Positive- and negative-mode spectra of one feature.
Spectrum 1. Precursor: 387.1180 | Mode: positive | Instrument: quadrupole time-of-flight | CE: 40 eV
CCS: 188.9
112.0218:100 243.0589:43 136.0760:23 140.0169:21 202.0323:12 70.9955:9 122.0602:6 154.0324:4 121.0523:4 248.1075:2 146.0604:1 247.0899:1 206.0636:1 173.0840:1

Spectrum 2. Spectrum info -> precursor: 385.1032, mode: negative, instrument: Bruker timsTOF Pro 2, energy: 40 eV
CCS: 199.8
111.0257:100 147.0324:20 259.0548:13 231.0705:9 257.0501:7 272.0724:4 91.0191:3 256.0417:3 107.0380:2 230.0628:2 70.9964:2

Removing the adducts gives 386.1107 from 387.1180 as [M+H]+; 386.1105 from 385.1032 as [M-H]-.
- Suggest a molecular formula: C20H19FN2O3S
- Major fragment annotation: from the [M+H]+ precursor, 243.0589 C13H11N2OS+, 140.0169 C6H6NOS+, 136.0760 C8H10NO+, 122.0602 C7H8NO+, 112.0218 C5H6NS+
- Structure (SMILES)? COc1ccc(COc2cccc(F)c2)cc1NC(=O)Cc1csc(C)n1
